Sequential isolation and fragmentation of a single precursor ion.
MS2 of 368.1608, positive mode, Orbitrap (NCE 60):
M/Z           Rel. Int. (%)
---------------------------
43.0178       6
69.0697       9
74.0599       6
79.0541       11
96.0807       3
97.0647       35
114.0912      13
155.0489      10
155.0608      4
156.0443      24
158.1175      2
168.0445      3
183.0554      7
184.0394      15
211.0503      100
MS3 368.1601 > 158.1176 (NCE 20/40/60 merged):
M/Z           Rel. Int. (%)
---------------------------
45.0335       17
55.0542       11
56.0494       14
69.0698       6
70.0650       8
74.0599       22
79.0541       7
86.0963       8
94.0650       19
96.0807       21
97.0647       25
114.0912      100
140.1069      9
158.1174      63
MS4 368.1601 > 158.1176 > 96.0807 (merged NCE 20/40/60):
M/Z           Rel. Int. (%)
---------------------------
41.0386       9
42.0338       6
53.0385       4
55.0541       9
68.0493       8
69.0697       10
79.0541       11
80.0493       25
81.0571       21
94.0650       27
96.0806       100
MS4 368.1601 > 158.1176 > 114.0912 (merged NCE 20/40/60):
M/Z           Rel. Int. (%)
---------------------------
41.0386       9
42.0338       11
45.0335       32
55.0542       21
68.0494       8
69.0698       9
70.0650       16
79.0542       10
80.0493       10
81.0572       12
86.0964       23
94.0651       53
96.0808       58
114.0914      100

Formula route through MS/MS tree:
C20H22N3O4+ -(C12H6N2O2)-> C8H16NO2+ -(C2H6O2)-> C6H10N+
C20H22N3O4+ -(C12H6N2O2)-> C8H16NO2+ -(C2H4O)-> C6H12NO+
- Adduct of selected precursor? [M+H]+
- Identify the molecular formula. C20H21N3O4
- Structure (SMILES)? O=C(c1cn[nH]c1-c1cc2ccccc2o1)N1CCOC2(CCCOC2)C1
